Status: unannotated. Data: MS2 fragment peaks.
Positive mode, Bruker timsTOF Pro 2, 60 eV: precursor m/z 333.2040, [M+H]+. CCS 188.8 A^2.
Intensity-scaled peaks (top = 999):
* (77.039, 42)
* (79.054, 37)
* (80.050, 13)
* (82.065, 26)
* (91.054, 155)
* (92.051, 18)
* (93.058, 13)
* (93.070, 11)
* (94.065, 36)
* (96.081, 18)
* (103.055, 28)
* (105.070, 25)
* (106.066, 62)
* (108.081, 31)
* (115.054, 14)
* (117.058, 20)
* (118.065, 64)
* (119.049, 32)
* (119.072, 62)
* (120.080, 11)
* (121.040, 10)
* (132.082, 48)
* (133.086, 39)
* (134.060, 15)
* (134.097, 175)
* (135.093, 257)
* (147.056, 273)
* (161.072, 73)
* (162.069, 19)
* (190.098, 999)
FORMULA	C16H24N6O2
GROUPS	amide, tertiary amine, piperidine, pyrazole
SMILES	CC(C)(C)c1nnc(CN2CCCC(c3cc(C(N)=O)[nH]n3)C2)o1
